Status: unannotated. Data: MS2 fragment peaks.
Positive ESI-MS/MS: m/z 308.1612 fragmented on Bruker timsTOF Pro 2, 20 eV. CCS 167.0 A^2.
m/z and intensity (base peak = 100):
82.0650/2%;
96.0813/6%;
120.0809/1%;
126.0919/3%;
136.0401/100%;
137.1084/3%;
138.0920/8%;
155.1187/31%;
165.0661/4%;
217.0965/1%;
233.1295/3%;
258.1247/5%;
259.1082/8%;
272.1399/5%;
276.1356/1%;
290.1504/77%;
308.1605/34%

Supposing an [M+H]+ ion, M works out to 308.1612 - 1.0073 = 307.1539 Da.
Of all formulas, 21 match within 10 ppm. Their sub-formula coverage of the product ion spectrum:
C15H21N3O4 +2.3 ppm, 93%
C13H23F2N3OS +3.0 ppm, 54%
C10H22ClN7O2 +5.1 ppm, 54%
C9H22N7O3P +5.7 ppm, 61%
C15H22ClN5 -8.0 ppm, 59%
Note: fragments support C15H21N3O4 best. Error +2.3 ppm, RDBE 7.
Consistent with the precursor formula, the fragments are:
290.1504 C15H20N3O3+, loss of water (H2O)
259.1082 C14H15N2O3+, loss of CH7NO
258.1247 C14H16N3O2+, loss of CH6O2
155.1187 C8H15N2O+, loss of C7H7NO3
138.0920 C8H12NO+, loss of C7H10N2O3
136.0401 C7H6NO2+, loss of C8H16N2O2
96.0813 C6H10N+, loss of C9H12N2O4
Substructure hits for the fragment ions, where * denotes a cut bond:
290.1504 *C1(CC(=O)NC)CCCN(C(=O)c2cccnc2OC)C1
259.1082 *C(=O)CC1(*)CCCN(C(=O)c2cccnc2OC)C1
258.1247 *c1ncccc1C(=O)N1CCCC(*)(CC(=O)NC)C1
155.1187 *N1CCCC(*)(CC(=O)NC)C1
Identified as 2-[3-hydroxy-1-(2-methoxypyridine-3-carbonyl)piperidin-3-yl]-N-methylacetamide (C15H21N3O4); SMILES: CNC(=O)CC1(O)CCCN(C(=O)c2cccnc2OC)C1
